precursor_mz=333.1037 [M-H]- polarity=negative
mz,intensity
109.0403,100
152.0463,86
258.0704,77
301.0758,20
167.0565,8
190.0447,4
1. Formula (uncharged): C15H18N4O3S
2. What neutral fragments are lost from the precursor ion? CH4O (methanol) to 301.0758
3. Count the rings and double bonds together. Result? 9
4. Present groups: amide, methoxy, carbamate, benzene ring
5. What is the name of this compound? methyl N-{1-[(5-benzyl-1,3,4-thiadiazol-2-yl)carbamoyl]-1-methylethyl}carbamate
6. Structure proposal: c1ccc(Cc2nnc(NC(=O)C(C)(C)NC(=O)OC)s2)cc1
7. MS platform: Bruker timsTOF Pro 2
8. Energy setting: 40 eV
9. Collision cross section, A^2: 187.8
